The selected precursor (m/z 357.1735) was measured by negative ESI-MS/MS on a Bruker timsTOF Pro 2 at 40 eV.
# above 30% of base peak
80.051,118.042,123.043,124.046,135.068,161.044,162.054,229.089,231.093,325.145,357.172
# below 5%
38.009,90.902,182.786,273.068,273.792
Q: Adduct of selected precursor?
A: [M-H]-
Q: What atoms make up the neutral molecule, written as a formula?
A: C19H23FN4O2
Q: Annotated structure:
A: COC1CN(C(=O)C2(c3cccc(F)c3)CCCC2)CC1c1c[nH]nn1
